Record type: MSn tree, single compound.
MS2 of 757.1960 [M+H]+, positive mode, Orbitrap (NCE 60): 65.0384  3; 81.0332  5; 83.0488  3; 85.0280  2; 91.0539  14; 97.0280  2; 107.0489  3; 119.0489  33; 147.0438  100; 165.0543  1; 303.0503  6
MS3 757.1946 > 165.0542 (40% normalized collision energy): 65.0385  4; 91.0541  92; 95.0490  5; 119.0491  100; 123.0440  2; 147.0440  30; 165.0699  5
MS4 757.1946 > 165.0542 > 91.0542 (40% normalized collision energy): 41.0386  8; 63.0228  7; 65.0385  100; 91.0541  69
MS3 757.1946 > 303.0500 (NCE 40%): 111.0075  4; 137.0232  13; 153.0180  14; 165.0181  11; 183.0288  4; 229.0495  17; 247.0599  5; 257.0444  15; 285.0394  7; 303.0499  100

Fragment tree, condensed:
C36H37O18+ -(C27H28O15)-> C9H9O3+ -(C2H2O3)-> C7H7+
C36H37O18+ -(C21H26O11)-> C15H11O7+
Q: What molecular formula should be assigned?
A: C36H36O18
Q: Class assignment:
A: Phenylpropanoids and polyketides > Flavonoids
Q: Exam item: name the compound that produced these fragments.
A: Quercetin 3-O-[2''-O-(6'''-O-p-coumaroyl)-b-D-glucopyranosyl]-a-L-rhamnopyranoside
Q: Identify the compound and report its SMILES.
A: CC1OC(Oc2c(-c3ccc(O)c(O)c3)oc3cc(O)cc(O)c3c2=O)C(OC2OC(COC(=O)C=Cc3ccc(O)cc3)C(O)C(O)C2O)C(O)C1O
Q: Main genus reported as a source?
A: Ginkgo
